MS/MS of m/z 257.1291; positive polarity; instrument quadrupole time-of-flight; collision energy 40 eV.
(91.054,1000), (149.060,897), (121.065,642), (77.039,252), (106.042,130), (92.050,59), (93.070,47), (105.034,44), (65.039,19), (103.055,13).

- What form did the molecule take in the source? [M+H]+
- Molecular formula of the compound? C15H16N2O2
- Top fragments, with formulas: 149.060 C9H9O2+, 121.065 C8H9O+, 106.042 C7H6O+, 91.054 C7H7+, 77.039 C6H5+
- Substructure-indicative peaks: 105.034 = benzoyl, 77.039 = phenyl
- Propose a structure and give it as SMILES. COc1cc(C(=O)NCc2ccccn2)ccc1C
- Compound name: 3-methoxy-4-methyl-N-[(pyridin-2-yl)methyl]benzamide
